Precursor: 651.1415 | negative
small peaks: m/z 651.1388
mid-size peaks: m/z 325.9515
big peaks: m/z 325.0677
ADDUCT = [2M-H]-
NEUTRAL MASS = 326.0737
FORMULA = C14H15FN2O4S
INSTRUMENT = Bruker timsTOF Pro 2
COLLISION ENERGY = 20 eV
CCS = 229.0
